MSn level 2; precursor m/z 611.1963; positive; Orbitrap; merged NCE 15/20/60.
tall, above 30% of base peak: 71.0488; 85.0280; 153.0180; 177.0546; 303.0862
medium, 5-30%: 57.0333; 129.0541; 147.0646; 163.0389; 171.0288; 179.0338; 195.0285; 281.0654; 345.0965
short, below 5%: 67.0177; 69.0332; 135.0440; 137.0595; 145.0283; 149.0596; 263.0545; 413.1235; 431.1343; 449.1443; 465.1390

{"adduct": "[M+H]+", "fragments": "303.0862 C16H15O6+, 177.0546 C10H9O3+, 153.0180 C7H5O4+", "formula": "C28H34O15", "rdbe": "12", "groups": "ketone, phenol, alcohol, methoxy, glycoside, benzene ring", "name": "hesperidin", "smiles": "COc1ccc(C2CC(=O)c3c(O)cc(OC4OC(COC5OC(C)C(O)C(O)C5O)C(O)C(O)C4O)cc3O2)cc1O", "main_family": "Rutaceae"}
